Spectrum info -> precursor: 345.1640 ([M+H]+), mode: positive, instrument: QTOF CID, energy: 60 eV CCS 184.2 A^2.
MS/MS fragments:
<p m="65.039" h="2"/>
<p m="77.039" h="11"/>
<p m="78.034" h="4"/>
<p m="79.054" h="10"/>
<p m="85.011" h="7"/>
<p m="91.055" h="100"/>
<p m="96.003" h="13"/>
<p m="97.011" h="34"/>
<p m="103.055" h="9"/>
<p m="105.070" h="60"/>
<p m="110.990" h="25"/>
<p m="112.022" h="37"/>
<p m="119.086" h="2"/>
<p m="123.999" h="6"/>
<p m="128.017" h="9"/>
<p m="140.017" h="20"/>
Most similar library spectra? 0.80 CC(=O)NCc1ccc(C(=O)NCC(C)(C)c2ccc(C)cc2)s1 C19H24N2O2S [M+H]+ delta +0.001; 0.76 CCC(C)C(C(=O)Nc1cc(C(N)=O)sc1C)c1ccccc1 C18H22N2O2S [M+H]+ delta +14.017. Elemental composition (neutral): C19H24N2O2S. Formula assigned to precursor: C19H25N2O2S+. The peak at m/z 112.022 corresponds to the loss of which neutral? C14H19NO2. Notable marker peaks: 77.039 = phenyl. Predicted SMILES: CC(=O)NCc1ccc(C(=O)NC(C)C(C)(C)c2ccccc2)s1.
